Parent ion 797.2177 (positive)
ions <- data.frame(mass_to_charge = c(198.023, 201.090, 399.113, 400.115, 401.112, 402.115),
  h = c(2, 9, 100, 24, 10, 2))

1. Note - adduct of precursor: [2M+H]+
2. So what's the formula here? C19H18N4O4S
3. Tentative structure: CNC(=O)c1ccc(S(=O)(=O)Nc2nnc(-c3ccc4c(c3)CCC4)o2)cc1
4. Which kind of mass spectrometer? Bruker timsTOF Pro 2
5. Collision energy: 40 eV
6. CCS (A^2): 282.9
